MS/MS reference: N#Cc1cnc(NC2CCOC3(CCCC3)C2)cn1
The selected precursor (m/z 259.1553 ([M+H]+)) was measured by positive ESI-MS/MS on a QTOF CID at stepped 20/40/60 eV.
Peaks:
m/z  Relative intensity  Ion
67.0537  73  C5H7+
93.0448  110
94.0400  139  C4H4N3+
106.0400  73  C5H4N3+
107.0477  95  C7H7O+
120.0559  254  C6H6N3+
121.0513  291  C5H5N4+
132.0556  111  C7H6N3+
147.0669  529  C7H7N4+
159.0666  223  C8H7N4+
177.0777  677  C8H9N4O+
259.1561  999  C14H19N4O+
